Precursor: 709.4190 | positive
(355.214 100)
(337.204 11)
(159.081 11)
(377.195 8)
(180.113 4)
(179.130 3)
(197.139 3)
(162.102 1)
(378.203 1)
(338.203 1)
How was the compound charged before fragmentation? [2M+H]+. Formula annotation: C20H26N4O2. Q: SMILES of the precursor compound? Cc1ccc(C2CC2)c(C(=O)NCC2CC(c3nncn3C)CC2O)c1. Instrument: Bruker timsTOF Pro 2. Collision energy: 40 eV. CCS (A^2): 260.6.
